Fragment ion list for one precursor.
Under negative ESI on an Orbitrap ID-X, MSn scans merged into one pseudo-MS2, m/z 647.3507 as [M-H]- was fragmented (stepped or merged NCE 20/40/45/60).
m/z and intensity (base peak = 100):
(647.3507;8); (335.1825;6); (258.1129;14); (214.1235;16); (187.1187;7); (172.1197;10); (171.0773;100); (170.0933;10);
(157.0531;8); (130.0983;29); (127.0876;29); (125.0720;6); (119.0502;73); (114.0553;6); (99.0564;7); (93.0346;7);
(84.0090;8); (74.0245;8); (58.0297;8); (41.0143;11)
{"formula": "C30H48N8O8", "smiles": "C(=O)(C(CC(C)C)NC(=O)C(Cc1ccc(O)cc1)NC(=O)C(N)CCCN=C(N)N)N1CCCC1C(=O)NC(C(=O)O)C(C)O", "name": "proctolin"}
